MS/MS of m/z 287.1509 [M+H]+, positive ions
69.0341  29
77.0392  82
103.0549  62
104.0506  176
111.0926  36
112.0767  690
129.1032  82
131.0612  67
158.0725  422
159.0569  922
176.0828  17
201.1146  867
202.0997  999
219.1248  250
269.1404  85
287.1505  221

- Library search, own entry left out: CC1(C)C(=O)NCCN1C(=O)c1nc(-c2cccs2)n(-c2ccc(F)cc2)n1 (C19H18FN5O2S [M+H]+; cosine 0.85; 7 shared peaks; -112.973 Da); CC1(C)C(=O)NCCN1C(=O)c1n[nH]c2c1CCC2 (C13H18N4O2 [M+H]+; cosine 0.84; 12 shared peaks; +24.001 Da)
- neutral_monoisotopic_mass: 286.1430
- Formulas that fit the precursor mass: C12H19FN4O3 (-1.7 ppm), C15H18N4O2 (+2.3 ppm), C10H19ClN8 (+5.3 ppm), C10H18F4N4O (+6.8 ppm), C12H22N4O2S (-9.5 ppm); 23 CHNOPSFCl formulas within 10 ppm
- Molecular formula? C15H18N4O2
- Determine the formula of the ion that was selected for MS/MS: C15H19N4O2+
- Top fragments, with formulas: 269.1404 C15H17N4O+; 219.1248 C11H15N4O+; 202.0997 C11H12N3O+; 201.1146 C11H13N4+; 159.0569 C9H7N2O+; 158.0725 C9H8N3+; 112.0767 C6H10NO+; 77.0392 C6H5+
- Hallmark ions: 77.0392 = phenyl
- Which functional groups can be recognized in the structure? amide, benzene ring, pyrazole
- Can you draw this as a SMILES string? Cc1ccc2[nH]nc(C(=O)NCCNC(=O)C3CC3)c2c1
- MS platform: Bruker timsTOF Pro 2
- Collision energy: 20/40/60 eV combined
- CCS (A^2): 169.9
